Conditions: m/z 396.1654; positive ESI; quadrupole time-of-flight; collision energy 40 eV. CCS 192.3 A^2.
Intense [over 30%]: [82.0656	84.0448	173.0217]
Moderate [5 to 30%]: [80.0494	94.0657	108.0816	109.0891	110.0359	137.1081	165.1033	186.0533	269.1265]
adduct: [M+H]+
neutral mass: 395.1569
precursor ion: C18H21F3N5O2+
fragments: 269.1265 C14H16F3N2+; 186.0533 C9H7F3N+; 173.0217 C8H4F3O+; 84.0448 C4H6NO+; 82.0656 C5H8N+; 80.0494 C5H6N+
formula: C18H20F3N5O2
rdbe: 10
groups: amide, benzene ring, piperidine, trifluoromethyl
smiles: c1(C(=O)N2CCC(N(C)C(=O)c3ccc(C(F)(F)F)cc3)CC2)cn(C)nn1
